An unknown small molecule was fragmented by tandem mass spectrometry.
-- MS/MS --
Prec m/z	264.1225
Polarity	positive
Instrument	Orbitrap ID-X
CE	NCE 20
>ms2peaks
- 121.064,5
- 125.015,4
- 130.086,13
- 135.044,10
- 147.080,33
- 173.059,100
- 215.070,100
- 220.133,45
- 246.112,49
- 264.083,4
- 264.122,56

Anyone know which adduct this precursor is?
[M+H]+
What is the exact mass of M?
263.1158
Which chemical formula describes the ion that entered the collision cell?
C14H18NO4+
Give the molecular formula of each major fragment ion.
246.112 C14H16NO3+; 220.133 C13H18NO2+; 215.070 C13H11O3+; 173.059 C11H9O2+; 147.080 C10H11O+
Fragment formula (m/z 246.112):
C14H16NO3+
List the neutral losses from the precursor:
H2O (water) to 246.112, CO2 (carbon dioxide) to 220.133
Which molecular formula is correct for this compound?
C14H17NO4
RDBE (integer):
7
Anyone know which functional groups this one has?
carboxylic acid; lactam; methoxy; benzene ring
Which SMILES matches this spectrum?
COc1ccc(C2C(C(=O)O)CCC(=O)N2C)cc1
Assigned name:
2-(4-methoxyphenyl)-1-methyl-6-oxopiperidine-3-carboxylic acid
